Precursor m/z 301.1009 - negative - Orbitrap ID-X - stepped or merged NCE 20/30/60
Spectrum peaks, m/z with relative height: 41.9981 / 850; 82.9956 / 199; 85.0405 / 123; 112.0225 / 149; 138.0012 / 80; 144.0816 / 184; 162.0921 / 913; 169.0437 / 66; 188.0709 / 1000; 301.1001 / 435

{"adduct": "[M-H]-", "neutral_mass": "302.1089", "formula": "C16H18N2O2S", "fragments": "188.0709 C11H10NO2-, 162.0921 C10H12NO-, 144.0816 C10H10N-, 82.9956 C4H3S-, 41.9981 CNO-", "diagnostic_ions": "41.9981 = cyanate", "groups": "alcohol, urea, benzene ring, thiophene", "smiles": "c12ccccc1C(O)(CNC(=O)NCc1cccs1)CC2"}
